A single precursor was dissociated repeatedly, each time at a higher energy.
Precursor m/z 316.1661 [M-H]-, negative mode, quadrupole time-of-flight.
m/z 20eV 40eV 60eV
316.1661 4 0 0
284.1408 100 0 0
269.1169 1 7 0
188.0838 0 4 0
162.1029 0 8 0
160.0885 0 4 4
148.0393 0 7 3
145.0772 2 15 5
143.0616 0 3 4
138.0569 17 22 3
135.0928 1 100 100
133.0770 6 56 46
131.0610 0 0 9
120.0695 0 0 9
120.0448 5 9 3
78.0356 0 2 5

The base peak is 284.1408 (C16H18N3O2-) when the collision energy is low and 135.0928 (C8H11N2-) when it is high.
Question: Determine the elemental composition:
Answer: C17H23N3O3
Question: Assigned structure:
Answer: COC1CC(c2nc(C)c(C)[nH]2)N(C(=O)c2c(C)coc2C)C1
